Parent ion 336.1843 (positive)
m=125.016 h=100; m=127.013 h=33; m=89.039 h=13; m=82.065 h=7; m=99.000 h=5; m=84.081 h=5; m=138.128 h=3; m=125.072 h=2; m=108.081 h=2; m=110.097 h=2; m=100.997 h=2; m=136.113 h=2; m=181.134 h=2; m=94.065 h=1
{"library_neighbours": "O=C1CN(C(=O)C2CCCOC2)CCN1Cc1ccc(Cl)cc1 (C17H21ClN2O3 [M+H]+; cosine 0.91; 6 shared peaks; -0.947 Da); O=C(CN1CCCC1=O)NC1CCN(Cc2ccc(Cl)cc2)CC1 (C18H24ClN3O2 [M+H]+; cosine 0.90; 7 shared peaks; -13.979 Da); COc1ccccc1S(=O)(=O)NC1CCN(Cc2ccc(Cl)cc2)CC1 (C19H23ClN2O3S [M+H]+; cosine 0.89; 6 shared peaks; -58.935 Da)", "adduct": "[M+H]+", "formula": "C18H26ClN3O", "precursor_ion": "C18H27ClN3O+", "smiles": "C=C(C)CN1CCC(NC(=O)N(C)Cc2ccccc2Cl)CC1", "instrument": "Bruker timsTOF Pro 2", "collision_energy": "60 eV", "ccs": "178.1"}
